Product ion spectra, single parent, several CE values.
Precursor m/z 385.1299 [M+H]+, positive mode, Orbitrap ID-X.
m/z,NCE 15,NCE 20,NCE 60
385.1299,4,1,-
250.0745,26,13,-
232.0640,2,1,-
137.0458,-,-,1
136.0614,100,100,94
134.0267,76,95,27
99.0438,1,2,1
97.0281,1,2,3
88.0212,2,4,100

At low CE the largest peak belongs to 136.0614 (C5H6N5+); by high CE, 88.0212 (C3H6NS+) is largest.
Question: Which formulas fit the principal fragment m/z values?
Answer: 250.0745 C9H16NO5S+, 136.0614 C5H6N5+, 134.0267 C4H8NO2S+, 88.0212 C3H6NS+
Question: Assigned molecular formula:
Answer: C14H20N6O5S
Question: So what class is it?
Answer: 5-deoxyribonucleosides / 5-deoxy-5-thionucleosides
Question: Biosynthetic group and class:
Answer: Carbohydrates; Nucleosides
Question: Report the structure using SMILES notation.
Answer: Nc1ncnc2c1ncn2C1OC(CSCCC(N)C(=O)O)C(O)C1O
Question: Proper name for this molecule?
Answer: S-adenosylhomocysteine
Question: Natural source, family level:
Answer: Hominidae
